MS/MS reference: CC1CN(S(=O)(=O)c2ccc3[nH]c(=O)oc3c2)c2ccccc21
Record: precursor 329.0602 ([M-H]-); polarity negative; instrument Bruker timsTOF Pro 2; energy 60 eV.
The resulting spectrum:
90.011;0.09 121.017;0.03 133.017;1.00 149.012;0.08
Collision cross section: 256.2
